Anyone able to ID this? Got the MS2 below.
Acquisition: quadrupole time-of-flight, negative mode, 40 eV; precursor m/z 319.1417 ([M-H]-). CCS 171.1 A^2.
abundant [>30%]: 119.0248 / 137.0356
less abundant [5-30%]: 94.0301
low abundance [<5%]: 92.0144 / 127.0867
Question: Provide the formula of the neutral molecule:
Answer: C15H20N4O4
Question: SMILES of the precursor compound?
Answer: CC(=O)N1CCN(C(=O)CCNC(=O)c2cccnc2O)CC1
